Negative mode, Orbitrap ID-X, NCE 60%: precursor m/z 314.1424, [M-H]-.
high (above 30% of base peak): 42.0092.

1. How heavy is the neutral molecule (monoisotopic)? 315.1495
2. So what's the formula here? C16H18FN5O
3. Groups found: benzene ring; furan; aryl fluoride
4. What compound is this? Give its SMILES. CCCCn1nnnc1NCc1ccc(-c2ccc(F)cc2)o1
5. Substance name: 1-butyl-N-{[5-(4-fluorophenyl)furan-2-yl]methyl}-1H-tetrazol-5-amine
